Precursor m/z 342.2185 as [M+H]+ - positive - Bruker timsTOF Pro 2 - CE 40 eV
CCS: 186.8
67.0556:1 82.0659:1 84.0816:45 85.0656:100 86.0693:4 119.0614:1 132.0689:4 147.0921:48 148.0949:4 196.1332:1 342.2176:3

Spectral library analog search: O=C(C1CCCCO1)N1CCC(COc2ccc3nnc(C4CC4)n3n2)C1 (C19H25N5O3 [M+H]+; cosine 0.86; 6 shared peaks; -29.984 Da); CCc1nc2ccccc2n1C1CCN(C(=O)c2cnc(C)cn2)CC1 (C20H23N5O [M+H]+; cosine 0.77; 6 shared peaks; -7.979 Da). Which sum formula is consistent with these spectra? C20H27N3O2. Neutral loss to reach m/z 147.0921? C11H17NO2. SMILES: CCc1nc2ccccc2n1C1CCN(C(=O)C2OCCC2C)CC1.
